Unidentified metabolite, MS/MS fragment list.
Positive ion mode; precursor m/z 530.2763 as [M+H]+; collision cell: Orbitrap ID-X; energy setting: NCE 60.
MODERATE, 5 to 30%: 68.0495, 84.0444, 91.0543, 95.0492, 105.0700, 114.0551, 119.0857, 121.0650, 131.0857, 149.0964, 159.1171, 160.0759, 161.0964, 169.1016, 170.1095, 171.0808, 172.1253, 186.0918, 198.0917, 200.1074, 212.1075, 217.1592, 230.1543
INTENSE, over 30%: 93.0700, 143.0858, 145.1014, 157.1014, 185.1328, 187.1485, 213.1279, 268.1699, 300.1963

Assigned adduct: [M+H]+. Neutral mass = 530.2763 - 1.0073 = 529.2690 Da.
Elemental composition C29H39NO8 (+2.8 ppm, RDBE 11), picked from 107 formulas within 5 ppm.
Interpretation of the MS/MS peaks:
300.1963 C19H26NO2+, loss of C10H14O6
217.1592 C15H21O+, loss of C14H19NO7
213.1279 C15H17O+, loss of C14H23NO7
187.1485 C14H19+, loss of C15H21NO8
185.1328 C14H17+, loss of C15H23NO8
157.1014 C12H13+, loss of C17H27NO8
145.1014 C11H13+, loss of C18H27NO8
143.0858 C11H11+, loss of C18H29NO8
93.0700 C7H9+, loss of C22H31NO8
Annotation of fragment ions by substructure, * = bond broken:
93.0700 *C=CC=CC=CC
Which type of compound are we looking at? Carboxylic acids and derivatives / Amino acids, peptides, and analogues
Note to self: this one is CC=CC=CC=CC(=O)OC1C(OC)C2=C(C(=O)N(C(CCC(=O)O)C(=O)O)C2)C2(C)CCCC(C)(C)C12, C29H39NO8.
